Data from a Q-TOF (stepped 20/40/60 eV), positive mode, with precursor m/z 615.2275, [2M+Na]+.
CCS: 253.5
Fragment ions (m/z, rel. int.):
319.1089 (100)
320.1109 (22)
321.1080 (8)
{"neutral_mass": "296.1195", "formula": "C14H20N2O3S", "precursor_ion": "C28H40N4NaO6S2+", "fragments": "319.1089 C14H20N2NaO3S+", "rdbe": "6"}
